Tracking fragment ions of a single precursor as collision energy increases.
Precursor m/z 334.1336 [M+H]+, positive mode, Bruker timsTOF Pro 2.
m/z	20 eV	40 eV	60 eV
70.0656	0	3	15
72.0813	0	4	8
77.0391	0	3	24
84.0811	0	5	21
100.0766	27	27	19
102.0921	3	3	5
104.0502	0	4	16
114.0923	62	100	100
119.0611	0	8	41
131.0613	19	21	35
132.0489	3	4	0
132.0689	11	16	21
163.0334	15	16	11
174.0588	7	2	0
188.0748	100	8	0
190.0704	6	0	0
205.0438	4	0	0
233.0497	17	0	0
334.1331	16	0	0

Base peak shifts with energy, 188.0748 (C8H14NO2S+) first, then 114.0923 (C6H12NO+) at the top of the ramp.
FRAGMENTS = 233.0497 C10H9N4OS+; 188.0748 C8H14NO2S+; 114.0923 C6H12NO+; 100.0766 C5H10NO+; 84.0811 C5H10N+; 77.0391 C6H5+; 70.0656 C4H8N+
FORMULA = C15H19N5O2S
NAME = 1-(2-methylmorpholin-4-yl)-2-{[(1-phenyl-1H-1,2,3,4-tetrazol-5-yl)methyl]sulfanyl}ethan-1-one
SMILES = CC1CN(C(=O)CSCc2nnnn2-c2ccccc2)CCO1
